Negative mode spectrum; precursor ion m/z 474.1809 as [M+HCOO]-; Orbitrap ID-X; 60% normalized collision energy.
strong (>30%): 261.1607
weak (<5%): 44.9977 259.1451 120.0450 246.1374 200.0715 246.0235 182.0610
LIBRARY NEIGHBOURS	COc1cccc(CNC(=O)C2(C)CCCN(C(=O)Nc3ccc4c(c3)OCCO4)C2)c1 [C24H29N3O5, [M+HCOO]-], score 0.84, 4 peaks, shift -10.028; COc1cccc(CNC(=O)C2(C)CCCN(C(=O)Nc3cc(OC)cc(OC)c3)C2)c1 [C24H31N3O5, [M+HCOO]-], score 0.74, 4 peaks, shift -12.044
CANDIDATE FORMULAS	C23H28ClN3O3 (+1.8 ppm), C16H30F2N3O6P (-3.1 ppm), C21H32FNO3S2 (+4.5 ppm); 65 CHNOPSFCl formulas within 5 ppm
FORMULA	C23H28ClN3O3
GROUPS	amide, methoxy, urea, benzene ring, piperidine, aryl chloride
NAME	N1-(3-CHLORO-4-METHYLPHENYL)-N4-[(3-METHOXYPHENYL)METHYL]-4-METHYLPIPERIDINE-1,4-DICARBOXAMIDE
SMILES	COc1cccc(CNC(=O)C2(C)CCN(C(=O)Nc3ccc(C)c(Cl)c3)CC2)c1
